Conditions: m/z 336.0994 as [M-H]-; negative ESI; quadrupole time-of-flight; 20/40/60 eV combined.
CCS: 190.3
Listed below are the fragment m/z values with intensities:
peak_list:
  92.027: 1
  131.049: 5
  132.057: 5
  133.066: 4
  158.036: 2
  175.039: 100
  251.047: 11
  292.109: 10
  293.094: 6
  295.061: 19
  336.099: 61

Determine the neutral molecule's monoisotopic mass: 337.1063
Label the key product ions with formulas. 295.061 C15H9N3O4-, 292.109 C17H14N3O2-, 133.066 C9H9O-, 132.057 C7H6N3-, 131.049 C9H7O-
Which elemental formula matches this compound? C18H15N3O4
Proper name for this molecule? N-[4-(5-oxo-4,5-dihydro-1,2,4-oxadiazol-3-yl)phenyl]-4-(prop-2-en-1-yloxy)benzamide
Proposed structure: C=CCOc1ccc(C(=O)Nc2ccc(-c3noc(=O)[nH]3)cc2)cc1
